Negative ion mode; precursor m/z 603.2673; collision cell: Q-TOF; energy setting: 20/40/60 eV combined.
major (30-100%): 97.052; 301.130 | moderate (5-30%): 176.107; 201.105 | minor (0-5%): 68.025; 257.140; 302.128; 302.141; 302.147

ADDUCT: [2M-H]-
FORMULA: C15H18N4O3
FRAGMENTS: 301.130 C15H17N4O3-; 176.107 C11H14NO-; 97.052 C3H5N4-
SMILES: CC(C)(CC(=O)Nc1ncn(CC(=O)O)n1)c1ccccc1
